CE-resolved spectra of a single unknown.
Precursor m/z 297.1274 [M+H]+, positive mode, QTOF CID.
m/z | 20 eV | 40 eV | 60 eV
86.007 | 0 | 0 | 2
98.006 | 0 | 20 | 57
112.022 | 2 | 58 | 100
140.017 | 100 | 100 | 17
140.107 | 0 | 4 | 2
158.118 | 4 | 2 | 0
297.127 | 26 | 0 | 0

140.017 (C6H6NOS+) is most intense at low collision energy but is overtaken by 112.022 (C5H6NS+) at high collision energy.
1. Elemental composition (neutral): C14H20N2O3S
2. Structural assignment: O=C(O)CCC1CCCCN1C(=O)CCc1nccs1
